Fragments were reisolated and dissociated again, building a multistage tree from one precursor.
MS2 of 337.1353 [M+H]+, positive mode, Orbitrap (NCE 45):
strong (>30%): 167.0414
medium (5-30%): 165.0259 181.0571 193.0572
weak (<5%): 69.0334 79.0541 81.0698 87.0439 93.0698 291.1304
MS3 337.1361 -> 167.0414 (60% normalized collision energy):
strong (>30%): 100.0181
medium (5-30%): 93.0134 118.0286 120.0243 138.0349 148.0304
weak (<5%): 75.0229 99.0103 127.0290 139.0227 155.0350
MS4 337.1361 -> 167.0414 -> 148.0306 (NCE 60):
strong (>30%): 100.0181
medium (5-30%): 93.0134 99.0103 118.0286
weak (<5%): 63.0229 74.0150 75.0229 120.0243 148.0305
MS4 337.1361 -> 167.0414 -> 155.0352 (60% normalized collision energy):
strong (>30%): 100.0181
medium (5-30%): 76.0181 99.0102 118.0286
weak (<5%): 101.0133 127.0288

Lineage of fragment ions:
C17H19F2N2O3+ -(C9H14O3)-> C8H5F2N2+
formula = C17H18F2N2O3
smiles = c1c(C#N)cc(F)c(N2CCC(C3CCC(C(=O)O)O3)CC2)c1F
name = (2R,5S)-5-[1-(4-cyano-2,6-difluorophenyl)piperidin-4-yl]oxolane-2-carboxylic acid
